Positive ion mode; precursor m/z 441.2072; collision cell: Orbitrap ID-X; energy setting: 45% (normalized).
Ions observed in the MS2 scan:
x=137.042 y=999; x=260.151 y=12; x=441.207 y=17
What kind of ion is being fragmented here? [M+H]+
Molecular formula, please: C22H28N6O2S
Any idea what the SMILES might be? C(=O)(Cn1nc2c(N3CC(C)CC(C)C3)nccn2c1=O)NCc1ccc(SC)cc1
